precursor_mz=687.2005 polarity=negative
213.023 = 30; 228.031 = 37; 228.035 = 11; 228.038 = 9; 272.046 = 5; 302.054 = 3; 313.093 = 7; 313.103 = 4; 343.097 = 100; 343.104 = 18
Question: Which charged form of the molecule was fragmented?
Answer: [2M-H]-
Question: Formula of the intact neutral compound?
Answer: C14H20N2O6S
Question: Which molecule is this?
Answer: 4-(3,4-dihydro-2H-1,5-benzodioxepine-7-sulfonamido)-N-methoxybutanamide
Question: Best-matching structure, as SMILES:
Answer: CONC(=O)CCCNS(=O)(=O)c1ccc2c(c1)OCCCO2
Question: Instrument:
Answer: Bruker timsTOF Pro 2
Question: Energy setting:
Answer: 40 eV
Question: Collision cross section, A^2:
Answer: 238.6
